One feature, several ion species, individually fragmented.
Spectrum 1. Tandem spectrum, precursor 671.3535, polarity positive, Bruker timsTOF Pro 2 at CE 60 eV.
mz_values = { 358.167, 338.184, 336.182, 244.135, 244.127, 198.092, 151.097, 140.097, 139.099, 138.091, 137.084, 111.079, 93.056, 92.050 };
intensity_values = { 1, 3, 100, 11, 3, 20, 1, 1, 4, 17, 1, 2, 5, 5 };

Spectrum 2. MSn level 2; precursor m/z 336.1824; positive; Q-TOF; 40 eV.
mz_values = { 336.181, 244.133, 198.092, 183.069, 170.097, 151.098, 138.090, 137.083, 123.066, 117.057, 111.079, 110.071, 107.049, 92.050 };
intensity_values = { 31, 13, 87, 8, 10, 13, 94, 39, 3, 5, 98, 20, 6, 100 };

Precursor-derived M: 335.1731 from 671.3535 as [2M+H]+; 335.1751 from 336.1824 as [M+H]+.
Formula	C19H21N5O
Fragments	from the [2M+H]+ precursor, 336.182 C19H22N5O+; 198.092 C13H12NO+; 139.099 C6H11N4+; 93.056 C6H7N+; 92.050 C6H6N+
Smiles	Cc1nnc2n1CCN(Cc1ccc(OCc3ccccn3)cc1)C2
Name	2-{[4-({3-methyl-5H,6H,7H,8H-[1,2,4]triazolo[4,3-a]pyrazin-7-yl}methyl)phenoxy]methyl}pyridine
